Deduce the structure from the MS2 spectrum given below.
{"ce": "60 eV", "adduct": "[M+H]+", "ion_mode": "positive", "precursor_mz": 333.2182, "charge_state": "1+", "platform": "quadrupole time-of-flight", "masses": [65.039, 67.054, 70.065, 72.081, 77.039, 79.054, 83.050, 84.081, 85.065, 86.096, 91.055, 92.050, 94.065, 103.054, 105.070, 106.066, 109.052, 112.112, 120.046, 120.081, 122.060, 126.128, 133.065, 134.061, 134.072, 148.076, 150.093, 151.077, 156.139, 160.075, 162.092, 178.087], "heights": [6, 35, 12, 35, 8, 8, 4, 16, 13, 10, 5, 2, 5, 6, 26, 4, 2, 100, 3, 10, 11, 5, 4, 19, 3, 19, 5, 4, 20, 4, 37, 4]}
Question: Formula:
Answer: C19H28N2O3
Question: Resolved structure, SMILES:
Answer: CC(C)C(NC1CCOCC1)C(=O)Nc1ccc2c(c1)CCCO2
